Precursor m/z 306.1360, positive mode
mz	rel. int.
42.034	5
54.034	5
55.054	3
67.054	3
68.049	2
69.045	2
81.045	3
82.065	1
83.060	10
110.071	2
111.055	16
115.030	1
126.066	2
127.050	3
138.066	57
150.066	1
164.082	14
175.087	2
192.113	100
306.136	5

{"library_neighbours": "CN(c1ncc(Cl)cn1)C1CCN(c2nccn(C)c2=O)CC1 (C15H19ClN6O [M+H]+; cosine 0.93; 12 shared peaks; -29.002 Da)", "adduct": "[M+H]+", "formula": "C14H16FN5O2", "precursor_ion": "C14H17FN5O2+", "smiles": "Cn1ccnc(N2CCC(Oc3ncc(F)cn3)CC2)c1=O", "instrument": "Orbitrap ID-X, MSn scans merged into one pseudo-MS2", "collision_energy": "merged NCE 15/20/40/60"}
